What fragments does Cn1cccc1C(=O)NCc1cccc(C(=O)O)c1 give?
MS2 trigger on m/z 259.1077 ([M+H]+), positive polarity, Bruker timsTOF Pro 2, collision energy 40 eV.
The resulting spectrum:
Minor: 80.0503 [C5H6N+]; 91.0555 [C7H7+]; 117.0340 [C8H5O+]
Intermediate: 77.0398 [C6H5+]; 79.0553 [C6H7+]; 82.0663 [C5H8N+]; 89.0394 [C7H5+]; 107.0499 [C7H7O+]
Dominant: 108.0453 [C6H6NO+]; 135.0445 [C8H7O2+]
